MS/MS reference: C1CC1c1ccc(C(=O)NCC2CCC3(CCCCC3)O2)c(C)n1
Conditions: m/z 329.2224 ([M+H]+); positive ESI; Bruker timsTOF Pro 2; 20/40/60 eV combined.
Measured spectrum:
79.055(2) 105.070(5) 115.055(3) 117.058(10) 130.066(2) 131.073(2) 132.081(30) 160.076(58) 162.092(6) 329.223(100).
